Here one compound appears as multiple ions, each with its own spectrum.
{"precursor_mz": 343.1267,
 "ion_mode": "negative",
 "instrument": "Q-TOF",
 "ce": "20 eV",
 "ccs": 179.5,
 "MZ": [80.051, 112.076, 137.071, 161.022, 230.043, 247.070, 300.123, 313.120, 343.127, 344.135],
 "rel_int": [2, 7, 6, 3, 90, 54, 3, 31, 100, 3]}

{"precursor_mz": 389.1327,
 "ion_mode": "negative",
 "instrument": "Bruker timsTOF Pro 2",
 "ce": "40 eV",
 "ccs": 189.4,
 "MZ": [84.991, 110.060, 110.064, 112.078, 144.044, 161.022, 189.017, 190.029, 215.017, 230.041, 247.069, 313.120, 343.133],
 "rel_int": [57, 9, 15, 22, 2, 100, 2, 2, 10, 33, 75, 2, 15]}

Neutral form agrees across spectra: 344.1340 from 343.1267 as [M-H]-, 344.1345 from 389.1327 as [M+HCOO]-.
Elemental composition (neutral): C16H19F3N2O3
Annotate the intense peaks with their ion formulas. from the [M+HCOO]- precursor, 247.069 C10H10F3N2O2-; 161.022 C7H4F3O-; 112.078 C6H10NO-; 110.060 C6H8NO-; 84.991 CF3O-
Which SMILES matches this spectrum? C1(CO)C=CC(NC(=O)NC(C)c2ccc(OC(F)(F)F)cc2)C1
